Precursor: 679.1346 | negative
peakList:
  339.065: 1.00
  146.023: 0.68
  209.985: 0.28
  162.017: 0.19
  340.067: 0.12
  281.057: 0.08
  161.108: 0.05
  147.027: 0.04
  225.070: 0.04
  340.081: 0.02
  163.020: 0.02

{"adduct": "[2M-H]-", "neutral_mass": "340.0705", "formula": "C12H15F3N2O4S", "precursor_ion": "C24H29F6N4O8S2-", "rdbe": "5", "groups": "carboxylic acid; sulfonamide; pyridine; trifluoromethyl", "smiles": "CCC(C)N(CC(=O)O)S(=O)(=O)c1cnccc1C(F)(F)F", "name": "2-[N-(butan-2-yl)-4-(trifluoromethyl)pyridine-3-sulfonamido]acetic acid", "instrument": "Bruker timsTOF Pro 2", "collision_energy": "stepped 20/40/60 eV", "ccs": "229.8"}
